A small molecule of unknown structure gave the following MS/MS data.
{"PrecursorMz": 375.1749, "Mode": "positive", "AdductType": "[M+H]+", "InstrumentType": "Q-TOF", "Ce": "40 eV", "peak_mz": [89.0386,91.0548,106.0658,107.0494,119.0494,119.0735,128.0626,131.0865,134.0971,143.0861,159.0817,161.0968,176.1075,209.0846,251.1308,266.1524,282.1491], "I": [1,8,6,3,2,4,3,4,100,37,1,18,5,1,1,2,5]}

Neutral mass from [M+H]+: 375.1749 - 1.0073 = 374.1676 Da.
88 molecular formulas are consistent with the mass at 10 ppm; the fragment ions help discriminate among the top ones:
C15H21F3N6O2 -0.5 ppm, 100%
C18H20F2N6O +2.6 ppm, 100%
C20H26N2O3S +3.2 ppm, 100%
Fragment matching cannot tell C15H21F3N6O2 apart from C20H26N2O3S; the correct formula is C20H26N2O3S (+3.2 ppm, RDBE 9).
Interpreting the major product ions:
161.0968 C11H13O+, loss of C9H14N2O2S
143.0861 C11H11+, loss of C9H16N2O3S
134.0971 C9H12N+, loss of C11H15NO3S
106.0658 C7H8N+, loss of C13H19NO3S
91.0548 C7H7+, loss of C13H20N2O3S; benzyl/tropylium
Fragmentation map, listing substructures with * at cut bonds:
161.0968 *C(=O)c1ccccc1CC(C)C
106.0658 *NCc1ccc(*)cc1
Best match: CCNS(=O)(=O)c1ccc(CNC(=O)c2ccccc2CC(C)C)cc1 [C20H26N2O3S]
